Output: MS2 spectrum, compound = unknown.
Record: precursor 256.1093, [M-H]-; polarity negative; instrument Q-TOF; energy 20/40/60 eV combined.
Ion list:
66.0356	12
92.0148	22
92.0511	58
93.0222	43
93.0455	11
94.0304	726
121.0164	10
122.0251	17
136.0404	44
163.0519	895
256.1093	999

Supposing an [M-H]- ion, M works out to 256.1093 + 1.0073 = 257.1166 Da.
Elemental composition C14H15N3O2 (+0.6 ppm, RDBE 9), picked from 17 formulas within 10 ppm.
The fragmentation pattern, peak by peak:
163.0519 C8H7N2O2-, loss of C6H7N
136.0404 C7H6NO2-, loss of C7H8N2
94.0304 C5H4NO-, loss of C9H10N2O
93.0222 C5H3NO-, loss of C9H11N2O
92.0511 C6H6N-, loss of C8H8N2O2
So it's CC1c2cccn2CCN1C(=O)c1cccnc1O, which fits C14H15N3O2.
Because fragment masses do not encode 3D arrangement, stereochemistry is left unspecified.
